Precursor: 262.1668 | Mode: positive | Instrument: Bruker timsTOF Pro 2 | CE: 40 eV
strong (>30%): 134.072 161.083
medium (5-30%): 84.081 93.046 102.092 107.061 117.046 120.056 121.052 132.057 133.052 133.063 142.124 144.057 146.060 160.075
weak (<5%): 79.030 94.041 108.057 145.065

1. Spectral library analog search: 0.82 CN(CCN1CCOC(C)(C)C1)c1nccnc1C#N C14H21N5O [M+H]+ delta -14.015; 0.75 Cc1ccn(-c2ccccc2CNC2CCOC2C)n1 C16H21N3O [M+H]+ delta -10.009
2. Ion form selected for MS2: [M+H]+
3. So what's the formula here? C13H19N5O
4. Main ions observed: 161.083 C8H9N4+, 144.057 C8H6N3+, 134.072 C7H8N3+, 133.052 C6H5N4+, 117.046 C7H5N2+
5. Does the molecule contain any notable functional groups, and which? tertiary amine; nitrile; morpholine
6. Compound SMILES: CC(CNc1nccnc1C#N)N1CCOCC1C
